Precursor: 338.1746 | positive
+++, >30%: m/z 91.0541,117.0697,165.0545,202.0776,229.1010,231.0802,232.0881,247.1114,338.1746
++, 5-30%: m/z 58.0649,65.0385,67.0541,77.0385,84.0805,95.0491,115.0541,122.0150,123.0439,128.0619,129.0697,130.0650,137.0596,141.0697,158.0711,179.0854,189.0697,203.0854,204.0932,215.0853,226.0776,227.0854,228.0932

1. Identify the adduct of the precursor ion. [M+H]+
2. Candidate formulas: C9H23F4N7S (+0.4 ppm), C21H23NO3 (-1.4 ppm), C14H28FN3OS2 (+4.6 ppm); 20 CHNOPSFCl formulas within 5 ppm
3. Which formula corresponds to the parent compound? C21H23NO3
4. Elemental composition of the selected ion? C21H24NO3+
5. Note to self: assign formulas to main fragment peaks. 247.1114 C18H15O+; 232.0881 C17H12O+; 231.0802 C17H11O+; 229.1010 C18H13+; 202.0776 C16H10+; 165.0545 C9H9O3+; 117.0697 C9H9+; 91.0541 C7H7+
6. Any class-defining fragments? 91.0541 = benzyl/tropylium
7. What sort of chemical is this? Benzoxepines / Dibenzoxepines
8. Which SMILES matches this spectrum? CN(C)CCC=C1c2ccccc2COc2ccc(CC(=O)O)cc21
9. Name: Olopatadine
10. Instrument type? Orbitrap ID-X, MSn scans merged into one pseudo-MS2
11. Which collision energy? NCE 20/40/45/60 merged
